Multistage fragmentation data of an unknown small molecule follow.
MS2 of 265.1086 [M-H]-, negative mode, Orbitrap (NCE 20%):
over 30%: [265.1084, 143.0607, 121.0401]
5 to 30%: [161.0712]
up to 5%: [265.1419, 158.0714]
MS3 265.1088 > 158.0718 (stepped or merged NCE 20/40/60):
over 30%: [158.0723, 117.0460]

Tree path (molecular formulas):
C15H13N4O- -(C6H5NO)-> C9H8N3-
FORMULA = C15H14N4O
SMILES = CC(NC(=O)c1cccnc1)c1nc2ccccc2[nH]1
